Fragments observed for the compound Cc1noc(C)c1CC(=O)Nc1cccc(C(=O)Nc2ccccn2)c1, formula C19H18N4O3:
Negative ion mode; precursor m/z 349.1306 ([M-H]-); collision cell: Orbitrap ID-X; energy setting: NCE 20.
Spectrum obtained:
110.0613=12 C6H8NO-
136.0405=6 C7H6NO2-
212.0829=6 C12H10N3O-
238.0622=17 C13H8N3O2-
303.0911=9
308.1039=3
349.1302=100 C19H17N4O3-
